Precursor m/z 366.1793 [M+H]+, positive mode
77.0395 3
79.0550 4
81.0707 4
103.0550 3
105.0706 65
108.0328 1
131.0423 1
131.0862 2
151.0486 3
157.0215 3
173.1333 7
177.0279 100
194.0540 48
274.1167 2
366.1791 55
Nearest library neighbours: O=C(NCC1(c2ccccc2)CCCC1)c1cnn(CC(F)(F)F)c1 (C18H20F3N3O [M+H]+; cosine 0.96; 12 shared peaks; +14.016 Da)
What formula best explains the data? C19H22F3N3O
Top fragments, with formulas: 194.0540 C6H7F3N3O+; 177.0279 C6H4F3N2O+; 151.0486 C5H6F3N2+; 81.0707 C6H9+
Canonical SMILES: Cc1cccc(C2(CNC(=O)c3cnn(CC(F)(F)F)c3)CCCC2)c1
Instrument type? Bruker timsTOF Pro 2
CE: 20/40/60 eV combined
Collision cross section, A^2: 183.7
